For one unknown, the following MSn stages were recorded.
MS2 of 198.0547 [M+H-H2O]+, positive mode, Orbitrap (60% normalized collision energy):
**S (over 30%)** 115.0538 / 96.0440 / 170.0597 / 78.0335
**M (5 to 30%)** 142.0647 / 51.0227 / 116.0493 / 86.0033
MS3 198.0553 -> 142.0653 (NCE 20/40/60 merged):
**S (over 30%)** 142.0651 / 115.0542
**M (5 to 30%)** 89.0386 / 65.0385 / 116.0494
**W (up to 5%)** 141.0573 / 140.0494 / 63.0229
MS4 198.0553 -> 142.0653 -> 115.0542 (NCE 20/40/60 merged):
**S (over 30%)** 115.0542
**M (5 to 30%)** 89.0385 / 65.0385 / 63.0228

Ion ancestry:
C12H8NO2+ -(C2O2)-> C10H8N+ -(CHN)-> C9H7+
Q: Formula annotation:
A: C12H9NO3
Q: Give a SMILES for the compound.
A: O=C(O)c1ccccc1Oc1ccccn1
Q: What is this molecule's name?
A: 2-(pyridin-2-yloxy)benzoic acid
